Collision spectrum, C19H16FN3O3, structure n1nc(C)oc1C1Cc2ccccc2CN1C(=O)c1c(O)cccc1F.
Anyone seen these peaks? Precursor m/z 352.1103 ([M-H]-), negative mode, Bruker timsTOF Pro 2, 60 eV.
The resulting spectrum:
Abundant (above 30% of base peak):
111.0260
Less abundant (5-30%):
91.0190; 110.0175; 153.0465; 155.0610; 220.0769; 247.0627; 248.0720
